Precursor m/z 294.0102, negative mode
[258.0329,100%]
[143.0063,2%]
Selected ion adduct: [M+Cl]-
Formula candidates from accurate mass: C7H10ClN7S (+0.4 ppm), C11H11ClFNO3 (-1.4 ppm), C5H12ClFN5O2P (+2.6 ppm), C13H10NO3P (+3.7 ppm), C12H6F5N (-4.8 ppm); 14 CHNOPSFCl formulas within 5 ppm
What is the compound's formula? C11H11ClFNO3
Give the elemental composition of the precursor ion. C11H11Cl2FNO3-
What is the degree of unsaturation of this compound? 6
Detected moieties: carboxylic acid; amide; benzene ring; aryl fluoride; aryl chloride
Propose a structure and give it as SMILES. c1c(F)c(C)cc(C(=O)NC(C)C(=O)O)c1Cl
MS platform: Orbitrap ID-X
Energy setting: NCE 15/20/60 merged
